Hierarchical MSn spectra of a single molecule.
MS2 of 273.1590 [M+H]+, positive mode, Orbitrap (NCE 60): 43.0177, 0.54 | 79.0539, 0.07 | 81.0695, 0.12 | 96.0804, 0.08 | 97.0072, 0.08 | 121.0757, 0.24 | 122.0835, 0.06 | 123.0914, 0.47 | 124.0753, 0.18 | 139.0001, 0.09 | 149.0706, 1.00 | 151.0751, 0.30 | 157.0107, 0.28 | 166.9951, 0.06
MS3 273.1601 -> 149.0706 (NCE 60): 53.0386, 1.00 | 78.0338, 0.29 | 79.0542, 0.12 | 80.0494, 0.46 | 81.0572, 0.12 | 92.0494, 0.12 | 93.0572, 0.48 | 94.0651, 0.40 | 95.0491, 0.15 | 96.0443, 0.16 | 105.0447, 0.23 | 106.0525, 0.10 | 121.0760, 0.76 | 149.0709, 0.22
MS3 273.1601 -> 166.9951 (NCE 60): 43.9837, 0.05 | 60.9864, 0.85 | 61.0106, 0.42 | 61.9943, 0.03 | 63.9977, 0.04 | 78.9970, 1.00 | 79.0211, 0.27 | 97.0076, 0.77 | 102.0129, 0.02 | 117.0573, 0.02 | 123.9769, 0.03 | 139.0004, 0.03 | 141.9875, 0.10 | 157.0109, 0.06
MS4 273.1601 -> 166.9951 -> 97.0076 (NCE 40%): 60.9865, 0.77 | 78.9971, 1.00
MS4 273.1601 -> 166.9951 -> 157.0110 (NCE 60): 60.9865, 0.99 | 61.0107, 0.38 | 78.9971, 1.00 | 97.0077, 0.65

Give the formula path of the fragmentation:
C16H21N2O2+ -(C8H12O)-> C8H9N2O+
FORMULA	C16H20N2O2
SMILES	Cc1ccc(NC(=O)c2cc(C(C)C)oc2C)c(C)n1
